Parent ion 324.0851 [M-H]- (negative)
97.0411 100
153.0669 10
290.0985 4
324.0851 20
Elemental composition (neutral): C14H19N3O2S2
What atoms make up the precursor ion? C14H18N3O2S2-
Which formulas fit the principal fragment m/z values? 153.0669 C7H9N2O2-, 97.0411 C4H5N2O-
Molecular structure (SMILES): c1(C(C)C)nc(CSC(C)C(=O)Nc2cc(C)no2)cs1
Best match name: N-(3-methyl-1,2-oxazol-5-yl)-2-({[2-(propan-2-yl)-1,3-thiazol-4-yl]methyl}sulfanyl)propanamide
Instrument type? Bruker timsTOF Pro 2
Collision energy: 20 eV
CCS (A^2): 181.2
